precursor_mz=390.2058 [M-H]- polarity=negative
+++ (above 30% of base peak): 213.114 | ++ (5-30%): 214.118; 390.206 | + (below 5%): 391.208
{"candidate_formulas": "C21H25N7O (+2.6 ppm), C23H31F2NS (-3.7 ppm), C15H29F4N3O4 (+9.3 ppm); 56 CHNOPSFCl formulas within 10 ppm", "formula": "C21H25N7O", "fragments": "213.114 C12H13N4-", "smiles": "CC(C)(C)c1ncc(NC(=O)N2CCCC2c2nc(-c3ccccc3)n[nH]2)cn1", "instrument": "Bruker timsTOF Pro 2", "collision_energy": "20 eV", "ccs": "207.5"}
